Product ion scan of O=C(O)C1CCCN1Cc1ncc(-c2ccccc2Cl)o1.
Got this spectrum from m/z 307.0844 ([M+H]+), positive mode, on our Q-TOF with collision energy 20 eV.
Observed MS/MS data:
strong (>30%): 128.071 [C6H10NO2+] 192.021 [C10H7ClNO+] 261.079 [C14H14ClN2O+]
medium (5-30%): 137.016 307.085 [C15H16ClN2O3+]
weak (<5%): 100.077 [C5H10NO+]
CCS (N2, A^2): 170.1
